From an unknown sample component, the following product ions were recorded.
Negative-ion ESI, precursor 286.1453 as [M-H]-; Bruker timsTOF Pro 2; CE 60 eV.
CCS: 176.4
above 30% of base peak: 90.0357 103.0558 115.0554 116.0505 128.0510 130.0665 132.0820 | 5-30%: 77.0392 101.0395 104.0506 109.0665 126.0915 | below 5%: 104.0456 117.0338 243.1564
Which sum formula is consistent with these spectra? C17H21NO3. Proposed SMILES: O=C(O)c1cccc2c1CCCN2C(=O)CC1CCCC1.
